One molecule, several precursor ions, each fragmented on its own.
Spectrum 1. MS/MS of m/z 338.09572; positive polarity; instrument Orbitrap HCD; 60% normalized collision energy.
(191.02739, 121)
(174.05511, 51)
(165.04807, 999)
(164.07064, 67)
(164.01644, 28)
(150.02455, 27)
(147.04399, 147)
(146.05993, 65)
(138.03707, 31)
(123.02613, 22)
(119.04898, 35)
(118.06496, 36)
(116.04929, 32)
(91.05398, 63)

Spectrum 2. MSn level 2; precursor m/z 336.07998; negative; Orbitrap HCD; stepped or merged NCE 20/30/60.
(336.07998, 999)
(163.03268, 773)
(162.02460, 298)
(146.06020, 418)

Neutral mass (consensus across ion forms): 337.0884 from 338.09572 as [M+H]+; 337.0873 from 336.07998 as [M-H]-
{"formula": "C18H15N3O2S", "fragments": "from the [M+H]+ precursor, 191.02739 C9H7N2OS+; 174.05511 C10H8NO2+; 165.04807 C8H9N2S+; 146.05993 C9H8NO+; 118.06496 C8H8N+", "name": "2-(5-methyl-1,2-benzisoxazol-3-yl)-N-(6-methyl-1,3-benzothiazol-2-yl)acetamide", "smiles": "c12ccc(C)cc1c(CC(=O)Nc1nc3ccc(C)cc3s1)no2"}
